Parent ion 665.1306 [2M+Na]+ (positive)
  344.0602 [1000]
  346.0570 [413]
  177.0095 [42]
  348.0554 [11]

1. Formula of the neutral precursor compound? C15H16ClN3OS
2. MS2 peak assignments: 177.0095 C6H6N2NaOS+
3. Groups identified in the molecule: urea, benzene ring, thiazole, aryl chloride
4. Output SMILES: Cc1cnc(CNC(=O)N2CCc3cc(Cl)ccc3C2)s1
5. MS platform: Bruker timsTOF Pro 2
6. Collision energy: 20/40/60 eV combined
7. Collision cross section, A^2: 244.4
